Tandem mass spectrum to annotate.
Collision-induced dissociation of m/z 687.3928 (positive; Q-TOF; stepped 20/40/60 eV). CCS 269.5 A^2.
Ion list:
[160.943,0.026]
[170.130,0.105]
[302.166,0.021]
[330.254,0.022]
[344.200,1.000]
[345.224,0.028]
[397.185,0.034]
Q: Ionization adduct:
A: [2M+H]+
Q: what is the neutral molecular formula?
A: C16H29N3O3S
Q: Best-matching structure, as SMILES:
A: CC1CCCC(CS(=O)(=O)N2CCCC(N3CCNC3=O)C2)C1
